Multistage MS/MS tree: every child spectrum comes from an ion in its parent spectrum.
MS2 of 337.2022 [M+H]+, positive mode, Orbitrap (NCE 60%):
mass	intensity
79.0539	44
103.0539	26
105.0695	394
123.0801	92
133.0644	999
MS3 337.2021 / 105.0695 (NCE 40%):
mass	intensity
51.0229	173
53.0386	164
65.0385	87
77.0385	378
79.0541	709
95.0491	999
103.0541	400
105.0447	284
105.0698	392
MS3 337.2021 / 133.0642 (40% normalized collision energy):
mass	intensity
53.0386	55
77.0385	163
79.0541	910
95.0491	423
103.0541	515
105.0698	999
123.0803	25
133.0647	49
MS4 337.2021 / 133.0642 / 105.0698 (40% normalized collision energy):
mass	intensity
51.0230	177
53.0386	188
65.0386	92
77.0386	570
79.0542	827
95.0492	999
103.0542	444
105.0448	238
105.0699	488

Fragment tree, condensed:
C20H25N4O+, minus C12H16N4O gives C8H9+
C20H25N4O+, minus C11H16N4 gives C9H9O+, minus CO gives C8H9+
Question: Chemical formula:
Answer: C20H24N4O
Question: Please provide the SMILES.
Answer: Cc1ccc(C(=O)N2CCN(c3ccc(C4CC4)nn3)CC2)c(C)c1
